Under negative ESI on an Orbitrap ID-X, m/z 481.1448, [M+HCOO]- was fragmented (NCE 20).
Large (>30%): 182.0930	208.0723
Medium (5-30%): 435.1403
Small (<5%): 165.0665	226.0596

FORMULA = C19H19F3N6O3
FRAGMENTS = 435.1403 C19H18F3N6O3-; 208.0723 C9H10N3O3-; 182.0930 C8H12N3O2-
SMILES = O=C(NCC1CCCC12NC(=O)NC2=O)Nc1ccn(-c2cccc(C(F)(F)F)c2)n1
